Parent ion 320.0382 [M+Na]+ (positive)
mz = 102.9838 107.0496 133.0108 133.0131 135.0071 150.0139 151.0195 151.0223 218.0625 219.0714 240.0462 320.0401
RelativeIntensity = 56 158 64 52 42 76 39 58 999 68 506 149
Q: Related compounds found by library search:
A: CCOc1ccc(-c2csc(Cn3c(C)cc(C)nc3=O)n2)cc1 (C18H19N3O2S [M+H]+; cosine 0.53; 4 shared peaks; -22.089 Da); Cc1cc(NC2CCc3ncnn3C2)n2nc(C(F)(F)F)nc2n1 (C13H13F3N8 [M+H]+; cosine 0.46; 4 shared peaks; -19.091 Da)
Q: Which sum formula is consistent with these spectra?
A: C13H15NO3S2
Q: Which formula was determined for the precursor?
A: C13H15NNaO3S2+
Q: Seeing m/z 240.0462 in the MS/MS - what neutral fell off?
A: CH4O2S
Q: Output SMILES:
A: CC(C)(c1nc(-c2ccc(O)cc2)cs1)S(C)(=O)=O
Q: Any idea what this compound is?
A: 4-[2-(2-methanesulfonylpropan-2-yl)-1,3-thiazol-4-yl]phenol
Q: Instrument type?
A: Bruker timsTOF Pro 2
Q: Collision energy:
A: stepped 20/40/60 eV
Q: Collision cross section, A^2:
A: 225.0
